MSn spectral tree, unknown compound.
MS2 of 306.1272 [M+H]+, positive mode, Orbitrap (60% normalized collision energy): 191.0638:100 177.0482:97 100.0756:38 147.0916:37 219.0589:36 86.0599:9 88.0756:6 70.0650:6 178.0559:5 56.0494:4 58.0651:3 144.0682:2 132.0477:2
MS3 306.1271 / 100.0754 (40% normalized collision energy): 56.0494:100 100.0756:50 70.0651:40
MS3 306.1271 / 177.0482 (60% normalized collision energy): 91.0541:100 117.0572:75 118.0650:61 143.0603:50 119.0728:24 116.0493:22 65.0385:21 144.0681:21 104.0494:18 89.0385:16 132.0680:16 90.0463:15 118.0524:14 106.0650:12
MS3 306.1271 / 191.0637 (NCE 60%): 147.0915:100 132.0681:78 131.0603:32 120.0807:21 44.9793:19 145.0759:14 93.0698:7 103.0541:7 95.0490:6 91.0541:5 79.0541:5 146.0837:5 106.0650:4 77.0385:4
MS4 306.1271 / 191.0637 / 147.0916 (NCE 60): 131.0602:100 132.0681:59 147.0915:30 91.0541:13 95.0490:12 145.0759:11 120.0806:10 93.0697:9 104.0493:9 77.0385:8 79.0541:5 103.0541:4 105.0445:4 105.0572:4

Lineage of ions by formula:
C15H20N3O2S+, minus C10H10N2OS gives C5H10NO+
C15H20N3O2S+, minus C6H11NO2 gives C9H9N2S+
C15H20N3O2S+, minus C5H9NO2 gives C10H11N2S+, minus CS gives C9H11N2+
Formula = C15H19N3O2S
Smiles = Cc1ccc2[nH]c(SCC(=O)N3CCOCC3)nc2c1C
